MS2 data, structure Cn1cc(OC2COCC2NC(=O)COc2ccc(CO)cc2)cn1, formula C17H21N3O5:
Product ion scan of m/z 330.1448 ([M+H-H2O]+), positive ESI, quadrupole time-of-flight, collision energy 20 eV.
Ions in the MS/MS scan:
m/e|Relative
330.1450|1000
302.1499|89
262.1195|42
224.1037|108
217.0982|84
196.1088|148
194.0932|44
182.0934|82
165.0670|46
125.0720|52
121.0655|63
111.0560|111
CCS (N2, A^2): 172.3
